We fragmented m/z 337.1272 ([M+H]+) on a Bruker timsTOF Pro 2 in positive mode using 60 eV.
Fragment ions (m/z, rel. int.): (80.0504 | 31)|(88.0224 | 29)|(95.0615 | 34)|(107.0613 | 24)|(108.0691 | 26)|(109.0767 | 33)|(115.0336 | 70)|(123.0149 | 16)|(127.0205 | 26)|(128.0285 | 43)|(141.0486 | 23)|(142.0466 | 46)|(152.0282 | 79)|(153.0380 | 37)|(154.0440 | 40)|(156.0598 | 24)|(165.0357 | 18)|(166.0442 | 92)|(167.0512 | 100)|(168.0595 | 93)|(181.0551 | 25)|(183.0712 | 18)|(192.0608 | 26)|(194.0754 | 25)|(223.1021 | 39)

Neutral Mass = 336.1191
Formula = C14H20N6S2
Fragments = 168.0595 C7H10N3S+, 167.0512 C7H9N3S+, 166.0442 C7H8N3S+, 152.0282 C6H6N3S+, 115.0336 C4H7N2S+
Name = 3-{4-cyclopropyl-5-[(3-ethyl-1,2,4-thiadiazol-5-yl)sulfanyl]-4H-1,2,4-triazol-3-yl}piperidine
Smiles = CCc1nsc(Sc2nnc(C3CCCNC3)n2C2CC2)n1
